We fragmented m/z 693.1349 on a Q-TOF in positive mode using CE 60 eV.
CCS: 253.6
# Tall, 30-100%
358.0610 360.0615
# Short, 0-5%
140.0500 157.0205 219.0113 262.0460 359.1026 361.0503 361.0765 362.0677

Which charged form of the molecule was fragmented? [2M+Na]+
What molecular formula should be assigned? C17H15ClFNO3
Which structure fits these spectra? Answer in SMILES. COC(=O)CC(NC(=O)c1ccccc1F)c1ccccc1Cl
Compound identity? methyl 3-(2-chlorophenyl)-3-[(2-fluorophenyl)formamido]propanoate
